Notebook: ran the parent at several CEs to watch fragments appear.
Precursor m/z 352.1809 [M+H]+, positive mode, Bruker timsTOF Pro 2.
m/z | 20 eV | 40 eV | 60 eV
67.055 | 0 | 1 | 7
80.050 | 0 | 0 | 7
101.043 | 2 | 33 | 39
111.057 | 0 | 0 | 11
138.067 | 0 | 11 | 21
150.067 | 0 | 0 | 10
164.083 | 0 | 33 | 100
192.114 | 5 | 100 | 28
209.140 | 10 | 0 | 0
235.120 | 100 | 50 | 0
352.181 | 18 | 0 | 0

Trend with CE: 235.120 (C11H15N4O2+) dominant early, 164.083 (C8H10N3O+) dominant late.
- Exercise: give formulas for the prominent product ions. 235.120 C11H15N4O2+, 192.114 C10H14N3O+, 164.083 C8H10N3O+, 138.067 C6H8N3O+, 111.057 C5H7N2O+, 101.043 C5H9S+
- What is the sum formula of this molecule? C16H25N5O2S
- Putative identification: 1-[1-(4-methyl-3-oxo-3,4-dihydropyrazin-2-yl)piperidin-3-yl]-3-[(thiolan-2-yl)methyl]urea
- Structure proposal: Cn1ccnc(N2CCCC(NC(=O)NCC3CCCS3)C2)c1=O
